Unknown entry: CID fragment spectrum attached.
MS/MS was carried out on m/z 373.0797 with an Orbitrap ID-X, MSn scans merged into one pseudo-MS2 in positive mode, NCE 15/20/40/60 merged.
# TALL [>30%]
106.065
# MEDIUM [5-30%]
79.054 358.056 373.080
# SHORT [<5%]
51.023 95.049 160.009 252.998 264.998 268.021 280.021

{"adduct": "[M+H]+", "formula": "C17H16N4O2S2", "smiles": "Cn1c2cc([S+](C)[O-])sc2c2cnn(Cc3cccc(N)c3)c(=O)c21"}
